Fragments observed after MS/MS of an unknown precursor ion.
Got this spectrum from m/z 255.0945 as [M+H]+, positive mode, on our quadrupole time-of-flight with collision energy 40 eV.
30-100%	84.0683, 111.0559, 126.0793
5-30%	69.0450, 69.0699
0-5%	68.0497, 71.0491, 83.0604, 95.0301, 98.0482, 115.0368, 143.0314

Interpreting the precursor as [M+H]+ gives M = 255.0945 - 1.0073, i.e. 254.0872 Da.
Formula: C12H12F2N2O2, +2.1 ppm, RDBE 7 (one of 17 candidates at 10 ppm).
Interpretation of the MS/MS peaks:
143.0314 C7H5F2O+, loss of C5H8N2O
126.0793 C6H10N2O+, loss of C6H3F2O
84.0683 C4H8N2+, loss of C8H5F2O2
83.0604 C4H7N2+, loss of C8H6F2O2
69.0450 C3H5N2+, loss of C9H8F2O2
The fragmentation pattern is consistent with CC(C)c1nnc(COc2cc(F)ccc2F)o1, formula C12H12F2N2O2.
Isomers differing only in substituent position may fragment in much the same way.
